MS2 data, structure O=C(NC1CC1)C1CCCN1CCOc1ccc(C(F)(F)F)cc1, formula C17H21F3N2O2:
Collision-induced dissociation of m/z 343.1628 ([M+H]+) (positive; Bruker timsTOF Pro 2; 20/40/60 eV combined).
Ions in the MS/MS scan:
{"mz": [68.0498, 69.0573, 82.0654, 96.0815, 97.0892, 141.0518, 145.0267, 169.0464, 189.0529, 258.1105, 343.1635],
 "relInt": [0.02, 0.03, 0.05, 0.14, 0.13, 0.04, 0.03, 0.03, 0.04, 1.00, 0.31]}
